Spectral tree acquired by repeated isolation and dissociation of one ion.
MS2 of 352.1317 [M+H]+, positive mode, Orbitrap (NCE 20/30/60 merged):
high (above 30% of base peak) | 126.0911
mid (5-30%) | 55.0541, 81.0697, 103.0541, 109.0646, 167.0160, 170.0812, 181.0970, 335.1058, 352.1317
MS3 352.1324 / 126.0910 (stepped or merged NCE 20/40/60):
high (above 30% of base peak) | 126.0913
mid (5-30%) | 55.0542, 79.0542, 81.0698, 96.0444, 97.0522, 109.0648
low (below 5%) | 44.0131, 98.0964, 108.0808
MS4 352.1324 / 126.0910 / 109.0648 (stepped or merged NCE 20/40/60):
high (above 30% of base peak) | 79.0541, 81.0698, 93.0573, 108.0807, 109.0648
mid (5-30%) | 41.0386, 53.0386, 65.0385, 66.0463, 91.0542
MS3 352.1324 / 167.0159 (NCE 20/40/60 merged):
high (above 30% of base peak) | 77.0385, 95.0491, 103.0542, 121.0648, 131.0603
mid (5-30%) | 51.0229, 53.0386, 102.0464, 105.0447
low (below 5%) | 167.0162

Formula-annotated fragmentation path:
C16H22N3O4S+, minus C9H10N2O3S gives C7H12NO+, minus H3N gives C7H9O+
C16H22N3O4S+, minus C8H15N3O2 gives C8H7O2S+
Which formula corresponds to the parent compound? C16H21N3O4S. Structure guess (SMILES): CCC1=C(C)CN(C(=O)NCCc2ccc(S(N)(=O)=O)cc2)C1=O.
